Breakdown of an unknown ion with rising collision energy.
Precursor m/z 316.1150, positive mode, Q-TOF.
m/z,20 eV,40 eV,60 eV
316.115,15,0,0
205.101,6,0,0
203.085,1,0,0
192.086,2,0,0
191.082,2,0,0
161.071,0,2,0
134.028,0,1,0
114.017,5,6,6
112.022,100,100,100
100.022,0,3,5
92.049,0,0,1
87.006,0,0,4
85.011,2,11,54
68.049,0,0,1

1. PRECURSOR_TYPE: [M+H]+
2. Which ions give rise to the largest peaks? 112.022 C5H6NS+
3. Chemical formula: C13H21N3O2S2
4. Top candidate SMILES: Cc1ncsc1CNC1CCN(S(=O)(=O)C2CC2)CC1
5. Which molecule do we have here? 1-(cyclopropanesulfonyl)-N-[(4-methyl-1,3-thiazol-5-yl)methyl]piperidin-4-amine
